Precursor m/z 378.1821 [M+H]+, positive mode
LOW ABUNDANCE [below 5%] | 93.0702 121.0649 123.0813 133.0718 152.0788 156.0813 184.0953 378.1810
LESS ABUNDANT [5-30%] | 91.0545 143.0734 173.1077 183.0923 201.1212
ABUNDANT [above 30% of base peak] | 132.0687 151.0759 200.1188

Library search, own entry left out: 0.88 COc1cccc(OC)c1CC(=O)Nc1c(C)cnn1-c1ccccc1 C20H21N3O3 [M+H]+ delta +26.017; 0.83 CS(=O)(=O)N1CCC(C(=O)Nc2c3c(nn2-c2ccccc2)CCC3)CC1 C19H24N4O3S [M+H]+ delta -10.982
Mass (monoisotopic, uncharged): 377.1739
Which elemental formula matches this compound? C22H23N3O3
Signature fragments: 91.0545 = benzyl/tropylium
Candidate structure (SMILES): COc1cccc(OC)c1CC(=O)Nc1c2c(nn1-c1ccccc1)CCC2
Which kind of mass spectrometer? Bruker timsTOF Pro 2
CE: 40 eV
Collision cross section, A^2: 187.4
